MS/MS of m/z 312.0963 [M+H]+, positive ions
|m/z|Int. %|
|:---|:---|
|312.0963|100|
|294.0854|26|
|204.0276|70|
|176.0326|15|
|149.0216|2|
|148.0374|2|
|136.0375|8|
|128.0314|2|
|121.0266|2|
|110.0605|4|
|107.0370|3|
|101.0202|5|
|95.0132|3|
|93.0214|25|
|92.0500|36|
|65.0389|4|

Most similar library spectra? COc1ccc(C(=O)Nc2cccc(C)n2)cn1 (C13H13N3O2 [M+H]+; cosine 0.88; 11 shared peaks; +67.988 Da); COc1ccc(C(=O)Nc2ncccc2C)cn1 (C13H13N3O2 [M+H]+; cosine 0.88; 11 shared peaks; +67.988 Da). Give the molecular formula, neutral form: C14H12F3N3O2. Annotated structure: Cc1cccc(NC(=O)c2ccc(OCC(F)(F)F)nc2)n1. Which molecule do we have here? N-(6-methylpyridin-2-yl)-6-(2,2,2-trifluoroethoxy)pyridine-3-carboxamide. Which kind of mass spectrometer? Bruker timsTOF Pro 2. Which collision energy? 20/40/60 eV combined. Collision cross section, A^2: 171.4.
